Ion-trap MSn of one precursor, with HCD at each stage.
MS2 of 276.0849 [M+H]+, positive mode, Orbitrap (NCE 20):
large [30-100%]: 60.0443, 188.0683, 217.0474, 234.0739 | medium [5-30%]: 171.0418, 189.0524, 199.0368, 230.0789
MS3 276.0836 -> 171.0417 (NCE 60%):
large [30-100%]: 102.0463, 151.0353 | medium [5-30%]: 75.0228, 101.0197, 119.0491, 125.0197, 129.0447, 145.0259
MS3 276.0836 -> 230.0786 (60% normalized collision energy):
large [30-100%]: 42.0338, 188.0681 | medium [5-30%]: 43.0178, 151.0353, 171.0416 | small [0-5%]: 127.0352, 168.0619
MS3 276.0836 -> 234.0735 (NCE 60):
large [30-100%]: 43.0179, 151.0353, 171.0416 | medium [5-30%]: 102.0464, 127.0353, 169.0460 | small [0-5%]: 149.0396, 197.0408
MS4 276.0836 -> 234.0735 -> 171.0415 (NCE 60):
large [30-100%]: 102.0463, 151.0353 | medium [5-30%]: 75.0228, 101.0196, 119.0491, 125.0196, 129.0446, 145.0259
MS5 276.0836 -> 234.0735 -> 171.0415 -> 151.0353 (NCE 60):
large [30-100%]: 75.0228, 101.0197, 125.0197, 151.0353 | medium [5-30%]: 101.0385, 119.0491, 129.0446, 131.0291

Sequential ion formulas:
C12H13F3NO3+ -(C3H7NO3)-> C9H6F3+
C12H13F3NO3+ -(CH2O2)-> C11H11F3NO+
C12H13F3NO3+ -(C2H2O)-> C10H11F3NO2+ -(CH5NO2)-> C9H6F3+ -(FH)-> C9H5F2+
{"formula": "C12H12F3NO3", "smiles": "c1c(C(F)(F)F)cccc1C(C)(NC(C)=O)C(=O)O", "name": "2-acetamido-2-[3-(trifluoromethyl)phenyl]propanoic acid"}
